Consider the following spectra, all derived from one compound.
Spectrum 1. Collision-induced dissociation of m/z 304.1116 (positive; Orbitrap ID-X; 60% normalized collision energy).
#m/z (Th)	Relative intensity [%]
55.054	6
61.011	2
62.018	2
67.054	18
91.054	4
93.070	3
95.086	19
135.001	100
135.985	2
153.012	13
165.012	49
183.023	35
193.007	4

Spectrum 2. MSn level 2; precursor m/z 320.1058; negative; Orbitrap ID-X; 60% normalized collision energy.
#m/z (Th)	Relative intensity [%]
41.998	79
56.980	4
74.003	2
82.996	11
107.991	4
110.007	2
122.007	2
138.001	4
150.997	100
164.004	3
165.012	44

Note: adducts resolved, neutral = 321.1149 from 304.1116 as [M+H-H2O]+, 321.1131 from 320.1058 as [M-H]-.
Question: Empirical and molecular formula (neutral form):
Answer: C15H19N3O3S
Question: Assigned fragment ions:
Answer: from the [M-H]- precursor, 165.012 C7H5N2OS-, 150.997 C6H3N2OS-, 41.998 CNO-
Question: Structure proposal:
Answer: O=C(Cn1cnc2sccc2c1=O)NCC1(O)CCCCC1
